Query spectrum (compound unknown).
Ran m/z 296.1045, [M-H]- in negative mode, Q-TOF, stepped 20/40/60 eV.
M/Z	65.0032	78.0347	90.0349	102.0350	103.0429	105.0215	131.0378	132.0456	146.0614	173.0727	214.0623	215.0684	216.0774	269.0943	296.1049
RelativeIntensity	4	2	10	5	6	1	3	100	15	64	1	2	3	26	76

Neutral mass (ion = [M-H]-): 296.1045 + 1.0073 = 297.1118 Da.
The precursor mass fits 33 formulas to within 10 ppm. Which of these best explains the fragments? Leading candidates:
C16H15N3O3 +1.5 ppm, 99%
C11H16ClN7O +4.3 ppm, 99%
C10H16N7O2P +4.9 ppm, 100%
Rather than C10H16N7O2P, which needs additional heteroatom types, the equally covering C16H15N3O3 is selected (+1.5 ppm, RDBE 11).
The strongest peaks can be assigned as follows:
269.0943 C15H13N2O3-, loss of hydrogen cyanide (CHN)
173.0727 C10H9N2O-, loss of C6H5NO2
131.0378 C8H5NO-, loss of C8H9N2O2
90.0349 C6H4N-, loss of C10H10N2O3
65.0032 C4HO-, loss of C12H13N3O2
The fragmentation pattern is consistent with Cc1noc2nc(C3CC3)cc(C(=O)NCc3ccco3)c12, formula C16H15N3O3.
